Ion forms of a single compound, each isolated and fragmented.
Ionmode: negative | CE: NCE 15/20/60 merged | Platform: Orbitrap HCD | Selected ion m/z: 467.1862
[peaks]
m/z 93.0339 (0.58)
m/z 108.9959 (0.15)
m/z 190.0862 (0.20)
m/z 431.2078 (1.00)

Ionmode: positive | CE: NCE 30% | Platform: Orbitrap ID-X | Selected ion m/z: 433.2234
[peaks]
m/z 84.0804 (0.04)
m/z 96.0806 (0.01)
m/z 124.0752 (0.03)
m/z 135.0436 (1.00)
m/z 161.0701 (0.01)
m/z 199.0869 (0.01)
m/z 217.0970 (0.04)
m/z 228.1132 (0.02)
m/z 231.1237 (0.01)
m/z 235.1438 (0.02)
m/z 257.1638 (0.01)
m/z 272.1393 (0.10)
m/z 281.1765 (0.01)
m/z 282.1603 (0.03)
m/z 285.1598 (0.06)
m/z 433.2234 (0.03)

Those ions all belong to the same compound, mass 432.2168 from 467.1862 as [M+Cl]-, 432.2161 from 433.2234 as [M+H]+.
- Identify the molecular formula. C25H28N4O3
- Assign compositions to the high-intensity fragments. from the [M+H]+ precursor, 282.1603 C17H20N3O+, 217.0970 C12H13N2O2+, 135.0436 C8H7O2+, 84.0804 C5H10N+
- Connectivity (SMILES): COc1ccccc1C(=O)NC1CCN(C(=O)c2cc(-c3ccc(C)cc3C)n[nH]2)CC1
